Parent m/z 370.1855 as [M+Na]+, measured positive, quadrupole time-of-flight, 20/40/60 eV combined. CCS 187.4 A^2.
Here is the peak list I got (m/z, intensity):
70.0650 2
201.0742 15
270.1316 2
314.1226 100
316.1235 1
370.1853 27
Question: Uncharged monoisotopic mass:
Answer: 347.1957
Question: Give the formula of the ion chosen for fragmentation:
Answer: C17H25N5NaO3+
Question: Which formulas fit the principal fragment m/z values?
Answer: 314.1226 C13H17N5NaO3+; 201.0742 C8H10N4NaO+
Question: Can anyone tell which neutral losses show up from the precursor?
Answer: C4H8 (butene) to 314.1226
Question: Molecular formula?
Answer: C17H25N5O3
Question: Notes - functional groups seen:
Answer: carbamate; pyrazole
Question: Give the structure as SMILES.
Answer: Cc1cc(C)n(Cc2nc(C3(NC(=O)OC(C)(C)C)CCC3)no2)n1
Question: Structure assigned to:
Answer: tert-butyl N-(1-{5-[(3,5-dimethyl-1H-pyrazol-1-yl)methyl]-1,2,4-oxadiazol-3-yl}cyclobutyl)carbamate
